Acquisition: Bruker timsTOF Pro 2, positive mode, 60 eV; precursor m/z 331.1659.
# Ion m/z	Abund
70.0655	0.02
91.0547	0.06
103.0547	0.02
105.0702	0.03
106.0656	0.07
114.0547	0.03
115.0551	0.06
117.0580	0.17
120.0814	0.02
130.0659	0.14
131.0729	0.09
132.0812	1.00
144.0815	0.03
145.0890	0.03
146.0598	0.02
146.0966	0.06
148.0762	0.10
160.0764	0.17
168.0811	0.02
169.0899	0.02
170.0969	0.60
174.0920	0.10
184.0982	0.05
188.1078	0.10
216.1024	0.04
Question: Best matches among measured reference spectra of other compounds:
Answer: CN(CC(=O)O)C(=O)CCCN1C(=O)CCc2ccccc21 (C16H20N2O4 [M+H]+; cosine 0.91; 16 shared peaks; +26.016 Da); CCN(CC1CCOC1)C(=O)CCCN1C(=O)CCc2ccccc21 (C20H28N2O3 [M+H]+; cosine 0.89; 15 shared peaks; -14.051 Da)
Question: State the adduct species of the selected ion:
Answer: [M+H]+
Question: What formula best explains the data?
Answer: C18H22N2O4
Question: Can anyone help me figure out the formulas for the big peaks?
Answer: 170.0969 C12H12N+, 132.0812 C9H10N+, 117.0580 C8H7N+
Question: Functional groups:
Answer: carboxylic acid; amide; lactam; benzene ring; pyrrolidine
Question: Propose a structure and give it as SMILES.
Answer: O=C(O)C1CCCN1C(=O)CCCN1C(=O)CCc2ccccc21
Question: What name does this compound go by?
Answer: (2R)-1-[4-(2-oxo-1,2,3,4-tetrahydroquinolin-1-yl)butanoyl]pyrrolidine-2-carboxylic acid
